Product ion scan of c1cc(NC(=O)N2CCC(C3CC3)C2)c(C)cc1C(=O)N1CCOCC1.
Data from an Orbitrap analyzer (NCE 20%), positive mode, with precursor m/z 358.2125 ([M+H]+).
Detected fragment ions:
strong (>30%): 112.1118 [C7H14N+] 247.1076 [C13H15N2O3+] 271.1441 [C16H19N2O2+] 358.2121 [C20H28N3O3+]
medium (5-30%): 160.0392 [C9H6NO2+]
weak (<5%): 114.0548 [C5H8NO2+] 138.0912 [C8H12NO+]
